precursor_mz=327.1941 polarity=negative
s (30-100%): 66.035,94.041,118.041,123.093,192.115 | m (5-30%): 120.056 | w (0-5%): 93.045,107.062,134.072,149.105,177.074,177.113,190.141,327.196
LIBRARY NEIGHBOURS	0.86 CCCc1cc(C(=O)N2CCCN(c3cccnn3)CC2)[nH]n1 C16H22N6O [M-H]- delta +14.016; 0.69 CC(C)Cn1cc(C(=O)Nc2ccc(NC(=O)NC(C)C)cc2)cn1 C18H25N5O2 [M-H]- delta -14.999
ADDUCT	[M-H]-
FORMULA	C17H24N6O
SMILES	CC(C)Cc1cc(C(=O)N2CCCN(c3cccnn3)CC2)[nH]n1
INSTRUMENT	Bruker timsTOF Pro 2
COLLISION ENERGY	40 eV
CCS	183.7
